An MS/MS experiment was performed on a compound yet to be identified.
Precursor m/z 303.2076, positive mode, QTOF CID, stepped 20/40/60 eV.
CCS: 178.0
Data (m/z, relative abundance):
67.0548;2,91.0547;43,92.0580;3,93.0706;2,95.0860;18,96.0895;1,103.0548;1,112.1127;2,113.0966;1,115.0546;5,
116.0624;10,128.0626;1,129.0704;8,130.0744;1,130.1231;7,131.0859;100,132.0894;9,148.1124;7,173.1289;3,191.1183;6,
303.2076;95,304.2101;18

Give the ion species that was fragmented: [M+H]+. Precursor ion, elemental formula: C18H27N2O2+. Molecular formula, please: C18H26N2O2. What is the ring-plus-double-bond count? 7. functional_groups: alcohol; urea; benzene ring. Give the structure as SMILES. O=C(NC1CCC(CO)CC1)NC1CCc2ccccc2C1.
